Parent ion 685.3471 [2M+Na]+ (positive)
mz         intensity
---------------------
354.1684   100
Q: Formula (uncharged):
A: C19H25NO4
Q: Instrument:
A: Bruker timsTOF Pro 2
Q: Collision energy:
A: 40 eV
Q: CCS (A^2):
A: 245.0
